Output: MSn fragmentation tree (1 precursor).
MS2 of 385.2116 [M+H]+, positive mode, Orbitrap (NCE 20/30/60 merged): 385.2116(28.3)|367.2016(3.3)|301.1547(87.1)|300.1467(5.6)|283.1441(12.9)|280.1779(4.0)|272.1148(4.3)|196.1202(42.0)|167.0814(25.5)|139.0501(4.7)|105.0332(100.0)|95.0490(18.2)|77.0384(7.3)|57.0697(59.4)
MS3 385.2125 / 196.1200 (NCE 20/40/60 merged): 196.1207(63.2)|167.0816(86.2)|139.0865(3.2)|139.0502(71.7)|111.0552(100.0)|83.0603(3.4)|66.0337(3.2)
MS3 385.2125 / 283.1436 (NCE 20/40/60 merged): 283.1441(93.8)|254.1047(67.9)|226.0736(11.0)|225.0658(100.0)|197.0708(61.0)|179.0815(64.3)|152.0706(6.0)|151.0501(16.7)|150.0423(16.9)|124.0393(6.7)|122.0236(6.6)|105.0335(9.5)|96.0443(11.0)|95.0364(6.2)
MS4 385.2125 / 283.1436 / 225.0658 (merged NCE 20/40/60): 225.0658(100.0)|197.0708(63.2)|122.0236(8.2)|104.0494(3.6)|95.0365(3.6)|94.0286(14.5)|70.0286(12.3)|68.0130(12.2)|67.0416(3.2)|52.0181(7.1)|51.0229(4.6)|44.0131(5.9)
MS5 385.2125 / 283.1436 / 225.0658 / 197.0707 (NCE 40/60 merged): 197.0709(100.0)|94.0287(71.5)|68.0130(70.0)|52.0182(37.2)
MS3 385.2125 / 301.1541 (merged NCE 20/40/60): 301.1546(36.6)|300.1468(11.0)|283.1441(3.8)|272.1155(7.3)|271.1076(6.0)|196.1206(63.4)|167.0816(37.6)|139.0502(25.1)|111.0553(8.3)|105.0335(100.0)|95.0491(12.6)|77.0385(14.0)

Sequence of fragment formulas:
C22H29N2O4+, minus C12H13O2 gives C10H16N2O2+
C22H29N2O4+, minus C5H10O2 gives C17H19N2O2+, minus C4H10 gives C13H9N2O2+, minus CO gives C12H9N2O+
C22H29N2O4+, minus C5H8O gives C17H21N2O3+
1. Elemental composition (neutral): C22H28N2O4
2. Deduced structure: CCOc1cc(NC(=O)C(C)(C)C)c(OCC)cc1NC(=O)c1ccccc1
